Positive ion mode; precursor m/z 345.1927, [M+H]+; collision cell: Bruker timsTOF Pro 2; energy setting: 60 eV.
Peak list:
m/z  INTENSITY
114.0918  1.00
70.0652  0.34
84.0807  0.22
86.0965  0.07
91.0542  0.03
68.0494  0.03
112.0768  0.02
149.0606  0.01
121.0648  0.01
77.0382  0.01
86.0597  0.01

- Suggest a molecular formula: C18H24N4O3
- Output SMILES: COc1cc(C(=O)Nc2ccn(CCN3CCOCC3)n2)ccc1C
